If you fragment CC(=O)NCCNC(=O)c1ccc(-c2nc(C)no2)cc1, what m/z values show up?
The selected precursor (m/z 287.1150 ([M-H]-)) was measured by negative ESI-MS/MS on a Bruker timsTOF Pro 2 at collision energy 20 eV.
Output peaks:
<peaks>
144.033|43;
202.063|39;
228.080|155;
245.104|637;
287.115|999
</peaks>
Ion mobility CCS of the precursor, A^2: 184.5
